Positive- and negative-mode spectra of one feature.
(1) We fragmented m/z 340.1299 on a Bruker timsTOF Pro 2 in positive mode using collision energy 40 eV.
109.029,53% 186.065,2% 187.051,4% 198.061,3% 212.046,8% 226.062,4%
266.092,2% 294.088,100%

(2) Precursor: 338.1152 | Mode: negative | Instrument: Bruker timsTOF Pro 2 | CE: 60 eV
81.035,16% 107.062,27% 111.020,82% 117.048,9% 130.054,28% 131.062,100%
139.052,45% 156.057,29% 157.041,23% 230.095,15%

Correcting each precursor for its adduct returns 339.1226 from 340.1299 as [M+H]+, 339.1225 from 338.1152 as [M-H]-.
1. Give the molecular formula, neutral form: C18H17N3O4
2. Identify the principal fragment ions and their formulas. from the [M-H]- precursor, 157.041 C9H5N2O-, 156.057 C9H6N3-, 139.052 C6H7N2O2-, 111.020 C4H3N2O2-, 81.035 C5H5O-
3. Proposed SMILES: CCOC(=O)c1ccn(-c2cccc(NC(=O)c3ccoc3C)c2)n1
